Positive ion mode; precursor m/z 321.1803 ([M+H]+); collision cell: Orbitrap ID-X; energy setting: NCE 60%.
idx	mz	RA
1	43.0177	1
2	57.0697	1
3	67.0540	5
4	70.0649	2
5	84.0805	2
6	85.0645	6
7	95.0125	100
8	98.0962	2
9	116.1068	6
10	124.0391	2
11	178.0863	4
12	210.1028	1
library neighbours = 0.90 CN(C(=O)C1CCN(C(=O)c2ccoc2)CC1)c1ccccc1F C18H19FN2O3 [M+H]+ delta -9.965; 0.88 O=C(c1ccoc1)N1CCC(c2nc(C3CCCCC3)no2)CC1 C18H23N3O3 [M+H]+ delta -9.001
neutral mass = 320.1736
formula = C17H24N2O4
precursor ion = C17H25N2O4+
fragments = 178.0863 C10H12NO2+, 116.1068 C6H14NO+, 95.0125 C5H3O2+, 85.0645 C5H9O+, 67.0540 C5H7+
groups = amide, piperidine, furan
smiles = CN(CC1CCCO1)C(=O)C1CCN(C(=O)c2ccoc2)CC1
